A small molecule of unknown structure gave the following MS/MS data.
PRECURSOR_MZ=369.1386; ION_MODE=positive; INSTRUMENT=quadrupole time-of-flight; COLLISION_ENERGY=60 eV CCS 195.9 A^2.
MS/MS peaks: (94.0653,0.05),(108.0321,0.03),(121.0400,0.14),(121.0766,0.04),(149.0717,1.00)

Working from [M+H]+: M = 369.1386 - 1.0073 = 368.1313 Da.
Formula: C19H20N4O2S, +1.7 ppm, RDBE 12 (one of 103 candidates at 10 ppm).
Explained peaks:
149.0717 C8H9N2O+, loss of C11H12N2OS
121.0766 C7H9N2+, loss of C12H12N2O2S
121.0400 C6H5N2O+, loss of C13H16N2OS
The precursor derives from N-[4-(4-methoxyphenyl)-5-methyl-1,3-thiazol-2-yl]-4H,5H,6H,7H-pyrazolo[1,5-a]pyridine-3-carboxamide (C19H20N4O2S), SMILES COc1ccc(-c2nc(NC(=O)c3cnn4c3CCCC4)sc2C)cc1.
